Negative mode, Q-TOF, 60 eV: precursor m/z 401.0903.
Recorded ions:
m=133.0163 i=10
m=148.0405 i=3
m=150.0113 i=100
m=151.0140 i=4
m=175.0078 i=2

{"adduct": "[M-H]-", "formula": "C20H19ClN2O5", "smiles": "COc1ccc(C(CC(=O)O)NC(=O)c2[nH]c3ccccc3c2Cl)cc1OC"}
